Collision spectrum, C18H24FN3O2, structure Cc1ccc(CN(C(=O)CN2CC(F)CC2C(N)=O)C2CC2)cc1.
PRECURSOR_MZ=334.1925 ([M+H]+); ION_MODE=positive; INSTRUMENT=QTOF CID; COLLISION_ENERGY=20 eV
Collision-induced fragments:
strong (>30%): 105.070 [C8H9+] 145.078 [C6H10FN2O+] 289.171 [C17H22FN2O+]
medium (5-30%): 88.056 [C4H7FN+] 185.109 [C9H14FN2O+] 228.115 [C10H15FN3O2+] 334.193 [C18H25FN3O2+]
weak (<5%): 162.128 [C11H16N+] 230.130 [C10H17FN3O2+] 249.140 [C14H18FN2O+] 269.165 [C17H21N2O+]
CCS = 181.9
